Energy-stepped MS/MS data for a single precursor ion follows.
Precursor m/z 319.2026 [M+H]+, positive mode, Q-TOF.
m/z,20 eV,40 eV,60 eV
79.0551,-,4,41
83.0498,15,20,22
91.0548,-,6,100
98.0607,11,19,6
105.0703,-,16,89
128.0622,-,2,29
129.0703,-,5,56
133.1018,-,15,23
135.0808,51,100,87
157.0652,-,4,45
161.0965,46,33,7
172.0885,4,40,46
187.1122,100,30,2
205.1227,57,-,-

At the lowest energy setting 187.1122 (C13H15O+) is the base peak; at the highest, 91.0548 (C7H7+) is.
Fragmentation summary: 205.1227 C13H17O2+, 187.1122 C13H15O+, 172.0885 C12H12O+, 161.0965 C11H13O+, 157.0652 C11H9O+, 135.0808 C9H11O+, 133.1018 C10H13+, 129.0703 C10H9+. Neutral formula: C18H26N2O3. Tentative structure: N(Cc1ccc(C)cc1OCC1CCOC1)C(=O)N(C)C1CC1.
